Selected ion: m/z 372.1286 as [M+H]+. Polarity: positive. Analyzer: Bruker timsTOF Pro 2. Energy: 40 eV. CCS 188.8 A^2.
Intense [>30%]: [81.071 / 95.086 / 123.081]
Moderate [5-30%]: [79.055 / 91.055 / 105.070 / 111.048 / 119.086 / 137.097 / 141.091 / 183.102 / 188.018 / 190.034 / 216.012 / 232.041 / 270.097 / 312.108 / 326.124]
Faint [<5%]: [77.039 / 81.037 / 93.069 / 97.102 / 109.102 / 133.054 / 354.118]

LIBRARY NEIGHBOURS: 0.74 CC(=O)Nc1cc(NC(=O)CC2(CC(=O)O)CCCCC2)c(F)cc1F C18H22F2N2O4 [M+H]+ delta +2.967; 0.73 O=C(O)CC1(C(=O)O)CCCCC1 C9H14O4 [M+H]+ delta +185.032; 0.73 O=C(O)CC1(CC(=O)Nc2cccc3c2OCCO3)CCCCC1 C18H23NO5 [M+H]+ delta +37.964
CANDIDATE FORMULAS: C14H23F2NO6S (-0.2 ppm), C17H22FNO5S (+2.8 ppm), C15H25ClF2NO3P (-4.2 ppm), C16H22ClN3O5 (-9.4 ppm); 97 CHNOPSFCl formulas within 10 ppm
FORMULA: C17H22FNO5S
FRAGMENTS: 123.081 C8H11O+; 95.086 C7H11+; 81.071 C6H9+
GROUPS: carboxylic acid, amide, sulfone, benzene ring, aryl fluoride
SMILES: CS(=O)(=O)c1ccc(F)c(NC(=O)CC2(CC(=O)O)CCCCC2)c1
